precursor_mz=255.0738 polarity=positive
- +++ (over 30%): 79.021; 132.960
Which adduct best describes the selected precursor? [M+Na]+. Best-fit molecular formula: C12H12N2O3. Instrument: Orbitrap ID-X. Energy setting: 30% (normalized).
